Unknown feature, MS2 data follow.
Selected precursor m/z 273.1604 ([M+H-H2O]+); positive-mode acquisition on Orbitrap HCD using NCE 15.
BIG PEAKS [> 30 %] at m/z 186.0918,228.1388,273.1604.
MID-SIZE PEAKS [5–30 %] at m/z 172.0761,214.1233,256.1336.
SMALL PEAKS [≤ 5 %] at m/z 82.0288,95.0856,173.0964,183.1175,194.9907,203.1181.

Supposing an [M+H-H2O]+ ion, M works out to 273.1604 + 17.0033 = 290.1637 Da.
Note: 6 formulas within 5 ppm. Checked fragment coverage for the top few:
C13H23FN2O4 -1.7 ppm, 3%
C16H22N2O3 +2.2 ppm, 98%
C14H27O4P -3.5 ppm, 1%
C15H27ClO3 -4.1 ppm, 1%
C16H22N2O3 is favoured by the fragmentation data (+2.2 ppm; RDBE 7).
Fragment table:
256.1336 C16H18NO2+, loss of ammonia (H3N)
228.1388 C15H18NO+, loss of formamide (or NH3 + CO) (CH3NO)
214.1233 C14H16NO+, loss of C2H5NO
186.0918 C12H12NO+, loss of C4H9NO
172.0761 C11H10NO+, loss of C5H11NO
82.0288 C4H4NO+, loss of C12H17NO
Rough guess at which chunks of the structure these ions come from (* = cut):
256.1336 *C(=O)C(C)(C)C(*)C(C)=CC=CC=CCc1cnco1
228.1388 *C(C(C)=CC=CC=CCc1cnco1)C(*)(C)C
186.0918 *C(*)C(C)=CC=CC=CCc1cnco1
172.0761 *C(C)=CC=CC=CCc1cnco1
Which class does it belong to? Fatty amides
This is Phthoxazolin (C16H22N2O3): CC(=CC=CC=CCc1cnco1)C(O)C(C)(C)C(N)=O
